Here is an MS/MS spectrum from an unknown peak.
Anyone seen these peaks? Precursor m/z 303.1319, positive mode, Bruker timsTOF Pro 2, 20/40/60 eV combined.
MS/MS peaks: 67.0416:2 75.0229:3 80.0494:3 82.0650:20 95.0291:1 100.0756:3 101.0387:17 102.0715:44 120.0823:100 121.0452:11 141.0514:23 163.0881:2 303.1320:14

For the [M+H]+ case the neutral comes to 303.1319 - 1.0073 = 302.1246 Da.
Mass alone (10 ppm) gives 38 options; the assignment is C14H17F3N2O2, error +1.4 ppm, RDBE 6.
The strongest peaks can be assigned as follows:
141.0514 C8H7F2+, loss of C6H11FN2O2
121.0452 C8H6F+, loss of C6H12F2N2O2
120.0823 C5H11FNO+, loss of C9H7F2NO
102.0715 C5H9FN+, loss of C9H9F2NO2
101.0387 C8H5+, loss of C6H13F3N2O2
100.0756 C5H10NO+, loss of C9H8F3NO
82.0650 C5H8N+, loss of C9H10F3NO2
80.0494 C5H6N+, loss of C9H12F3NO2
Substructure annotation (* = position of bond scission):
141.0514 *C(C)c1ccc(F)cc1F
120.0823 *N1CC(F)CC1CO
102.0715 *CC1CC(F)CN1*
100.0756 *C1CC(CO)N(*)C1
Assigned: N-[(1R)-1-(2,4-difluorophenyl)ethyl]-4-fluoro-2-(hydroxymethyl)pyrrolidine-1-carboxamide / C14H17F3N2O2 / CC(NC(=O)N1CC(F)CC1CO)c1ccc(F)cc1F
Why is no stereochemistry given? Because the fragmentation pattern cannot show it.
